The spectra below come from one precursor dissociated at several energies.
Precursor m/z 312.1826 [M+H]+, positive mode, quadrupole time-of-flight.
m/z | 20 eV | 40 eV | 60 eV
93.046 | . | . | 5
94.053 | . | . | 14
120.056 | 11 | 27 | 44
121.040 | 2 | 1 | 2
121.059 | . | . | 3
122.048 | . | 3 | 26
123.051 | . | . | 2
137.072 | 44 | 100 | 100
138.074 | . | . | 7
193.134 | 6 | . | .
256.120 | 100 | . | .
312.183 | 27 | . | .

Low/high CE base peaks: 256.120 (C13H14N5O+) / 137.072 (C7H9N2O+).
{"formula": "C17H21N5O", "smiles": "CC(C)c1cc(C(=O)Nc2ccncc2C#N)nn1C(C)(C)C"}
